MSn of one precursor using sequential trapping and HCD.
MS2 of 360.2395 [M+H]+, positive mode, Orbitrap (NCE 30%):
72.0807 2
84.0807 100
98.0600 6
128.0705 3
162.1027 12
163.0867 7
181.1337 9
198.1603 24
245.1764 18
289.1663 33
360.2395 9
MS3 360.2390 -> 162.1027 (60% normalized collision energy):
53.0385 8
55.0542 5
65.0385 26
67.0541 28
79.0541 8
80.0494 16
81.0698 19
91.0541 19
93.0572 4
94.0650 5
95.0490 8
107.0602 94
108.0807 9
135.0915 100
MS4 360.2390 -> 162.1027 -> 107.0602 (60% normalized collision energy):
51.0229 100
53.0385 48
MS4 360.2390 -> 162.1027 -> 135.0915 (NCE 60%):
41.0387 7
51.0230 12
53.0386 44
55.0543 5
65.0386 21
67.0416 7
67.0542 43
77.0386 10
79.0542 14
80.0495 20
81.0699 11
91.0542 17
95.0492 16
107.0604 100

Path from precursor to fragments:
C19H30N5O2+ -(C10H18N2O2)-> C9H12N3+ -(C3H5N)-> C6H7N2+
C19H30N5O2+ -(C10H18N2O2)-> C9H12N3+ -(CHN)-> C8H11N2+
FORMULA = C19H29N5O2
SMILES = O=C(Cc1n[nH]c2c1CCCC2)NC1CCCN(C(=O)N2CCCC2)C1
